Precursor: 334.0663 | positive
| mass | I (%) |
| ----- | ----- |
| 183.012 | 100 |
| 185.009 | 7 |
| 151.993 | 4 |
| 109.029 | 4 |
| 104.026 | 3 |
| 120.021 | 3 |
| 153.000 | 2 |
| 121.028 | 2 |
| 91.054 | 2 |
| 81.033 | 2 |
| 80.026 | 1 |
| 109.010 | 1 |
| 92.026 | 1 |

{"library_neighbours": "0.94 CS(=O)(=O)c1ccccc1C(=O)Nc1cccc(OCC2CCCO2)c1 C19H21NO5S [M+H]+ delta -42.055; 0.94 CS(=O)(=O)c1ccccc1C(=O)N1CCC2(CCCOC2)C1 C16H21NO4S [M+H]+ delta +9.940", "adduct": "[M+H]+", "candidate_formulas": "C16H16NO3PS (+0.5 ppm), C15H12FN3O3S (+2.1 ppm), C17H13ClFNO3 (+6.7 ppm), C13H12ClN7S (+8.1 ppm); 86 CHNOPSFCl formulas within 10 ppm", "formula": "C15H12FN3O3S", "fragments": "183.012 C8H7O3S+", "smiles": "c1ccc2[nH]c(NC(=O)c3ccccc3S(C)(=O)=O)nc2c1F", "instrument": "Bruker timsTOF Pro 2", "collision_energy": "40 eV", "ccs": "164.8"}
